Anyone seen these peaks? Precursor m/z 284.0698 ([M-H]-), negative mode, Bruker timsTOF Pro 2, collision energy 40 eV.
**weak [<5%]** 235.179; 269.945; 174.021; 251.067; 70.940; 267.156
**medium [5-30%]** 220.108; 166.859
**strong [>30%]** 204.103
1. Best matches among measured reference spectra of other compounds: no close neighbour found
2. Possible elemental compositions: C13H16ClNO4 (+1.0 ppm), C15H7N7 (+2.7 ppm), C11H21ClFNS2 (-6.0 ppm), C11H13ClFN5O (-7.7 ppm); 33 CHNOPSFCl formulas within 10 ppm
3. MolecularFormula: C13H16ClNO4
4. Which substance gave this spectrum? 2-chloro-5-(2-ethoxybutanamido)benzoic acid
5. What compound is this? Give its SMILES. CCOC(CC)C(=O)Nc1ccc(Cl)c(C(=O)O)c1
